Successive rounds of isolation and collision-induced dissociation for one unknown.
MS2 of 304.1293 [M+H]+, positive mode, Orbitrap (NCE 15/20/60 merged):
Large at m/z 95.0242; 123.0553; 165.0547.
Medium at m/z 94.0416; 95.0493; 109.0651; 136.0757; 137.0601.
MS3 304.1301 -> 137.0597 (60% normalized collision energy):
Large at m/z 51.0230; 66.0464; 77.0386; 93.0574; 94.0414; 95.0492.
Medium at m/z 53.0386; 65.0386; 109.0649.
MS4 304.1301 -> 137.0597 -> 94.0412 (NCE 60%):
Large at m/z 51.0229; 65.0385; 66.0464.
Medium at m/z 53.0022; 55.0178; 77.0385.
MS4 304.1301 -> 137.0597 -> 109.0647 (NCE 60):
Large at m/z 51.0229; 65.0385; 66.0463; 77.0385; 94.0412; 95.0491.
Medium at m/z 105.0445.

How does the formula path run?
C15H18N3O4+ -(C7H9N3O2)-> C8H9O2+ -(C2H3O)-> C6H6O+
C15H18N3O4+ -(C7H9N3O2)-> C8H9O2+ -(CO)-> C7H9O+
1. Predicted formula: C15H17N3O4
2. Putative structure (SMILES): CCn1cc(C(=O)NC(C(=O)O)c2ccc(OC)cc2)cn1
